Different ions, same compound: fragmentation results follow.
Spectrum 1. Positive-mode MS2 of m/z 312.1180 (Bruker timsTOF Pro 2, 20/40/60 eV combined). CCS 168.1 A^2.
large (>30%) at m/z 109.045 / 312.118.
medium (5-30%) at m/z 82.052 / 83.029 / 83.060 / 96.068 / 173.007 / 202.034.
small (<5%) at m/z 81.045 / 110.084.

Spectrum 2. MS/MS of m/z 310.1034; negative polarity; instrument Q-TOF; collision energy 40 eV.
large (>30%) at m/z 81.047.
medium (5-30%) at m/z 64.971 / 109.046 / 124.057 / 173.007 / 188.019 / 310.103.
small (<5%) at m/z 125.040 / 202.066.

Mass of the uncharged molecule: 311.1107 from 312.1180 as [M+H]+; 311.1107 from 310.1034 as [M-H]-.
{"formula": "C14H18FN3O2S", "fragments": "from the [M+H]+ precursor, 202.034 C8H9FNO2S+; 173.007 C7H6FO2S+; 109.045 C7H6F+; 83.060 C4H7N2+; 82.052 C4H6N2+", "name": "5-fluoro-2-methyl-N-[3-(2-methyl-1H-imidazol-1-yl)propyl]benzene-1-sulfonamide", "smiles": "Cc1ccc(F)cc1S(=O)(=O)NCCCn1ccnc1C"}
